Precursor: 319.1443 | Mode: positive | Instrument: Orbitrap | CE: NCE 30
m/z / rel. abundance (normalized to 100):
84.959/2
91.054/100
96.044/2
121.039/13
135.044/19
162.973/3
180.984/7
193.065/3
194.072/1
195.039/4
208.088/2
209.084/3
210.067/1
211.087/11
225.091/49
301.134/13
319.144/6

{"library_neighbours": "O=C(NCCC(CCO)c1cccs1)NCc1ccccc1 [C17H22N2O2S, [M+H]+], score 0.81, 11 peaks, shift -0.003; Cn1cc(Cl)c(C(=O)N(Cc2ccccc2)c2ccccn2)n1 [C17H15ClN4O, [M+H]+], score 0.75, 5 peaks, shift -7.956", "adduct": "[M+H]+", "formula": "C20H18N2O2", "neutral_losses": "H2O (water) to 301.134", "smiles": "O=C(c1cccc(OC)c1)N(Cc1ccccc1)c1ccccn1"}
